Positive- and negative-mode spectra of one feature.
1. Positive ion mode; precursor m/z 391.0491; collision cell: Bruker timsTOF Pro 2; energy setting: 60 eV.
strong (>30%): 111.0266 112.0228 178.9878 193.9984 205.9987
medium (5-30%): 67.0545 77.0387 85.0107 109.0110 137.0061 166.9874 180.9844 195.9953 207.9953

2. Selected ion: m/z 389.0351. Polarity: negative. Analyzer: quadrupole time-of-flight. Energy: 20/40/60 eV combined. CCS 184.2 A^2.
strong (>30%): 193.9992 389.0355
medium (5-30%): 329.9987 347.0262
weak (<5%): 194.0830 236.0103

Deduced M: 390.0418 from 391.0491 as [M+H]+, 390.0424 from 389.0351 as [M-H]-.
Question: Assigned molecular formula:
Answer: C16H14ClF3N2O2S
Question: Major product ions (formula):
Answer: from the [M+H]+ precursor, 205.9987 C8H4ClF3N+, 193.9984 C7H4ClF3N+, 137.0061 C7H5OS+, 111.0266 C6H7S+, 109.0110 C6H5S+
Question: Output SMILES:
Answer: CC(=O)NC(CC(=O)Nc1ccc(Cl)c(C(F)(F)F)c1)c1cccs1
Question: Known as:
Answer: N-[4-chloro-3-(trifluoromethyl)phenyl]-3-acetamido-3-(thiophen-2-yl)propanamide
